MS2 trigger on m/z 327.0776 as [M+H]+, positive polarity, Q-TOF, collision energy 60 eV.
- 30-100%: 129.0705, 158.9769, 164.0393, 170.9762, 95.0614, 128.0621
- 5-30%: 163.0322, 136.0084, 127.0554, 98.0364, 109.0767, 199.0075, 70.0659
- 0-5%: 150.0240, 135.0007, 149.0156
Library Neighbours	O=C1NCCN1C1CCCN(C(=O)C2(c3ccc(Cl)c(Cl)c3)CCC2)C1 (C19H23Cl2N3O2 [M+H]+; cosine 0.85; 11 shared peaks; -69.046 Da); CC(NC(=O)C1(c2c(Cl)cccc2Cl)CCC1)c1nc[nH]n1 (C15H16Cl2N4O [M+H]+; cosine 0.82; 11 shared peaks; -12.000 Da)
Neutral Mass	326.0701
Formula	C14H16Cl2N4O
Name	5-{[4-(2,4-dichlorophenyl)piperidin-1-yl]methyl}-2,3-dihydro-1H-1,2,4-triazol-3-one
Smiles	O=c1nc(CN2CCC(c3ccc(Cl)cc3Cl)CC2)[nH][nH]1
